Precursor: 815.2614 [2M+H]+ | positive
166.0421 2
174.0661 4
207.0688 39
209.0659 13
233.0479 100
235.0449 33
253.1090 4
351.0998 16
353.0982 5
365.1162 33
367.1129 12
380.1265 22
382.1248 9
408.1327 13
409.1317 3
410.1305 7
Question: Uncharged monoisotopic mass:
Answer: 407.1261
Question: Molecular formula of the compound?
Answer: C20H18ClN7O
Question: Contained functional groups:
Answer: amide; benzene ring; pyrazole; aryl chloride
Question: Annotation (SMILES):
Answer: CCc1c(C(=O)Nc2cccc(-c3nnnn3C)c2)cnn1-c1cccc(Cl)c1
Question: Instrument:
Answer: Bruker timsTOF Pro 2
Question: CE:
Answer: 60 eV
Question: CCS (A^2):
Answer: 284.3
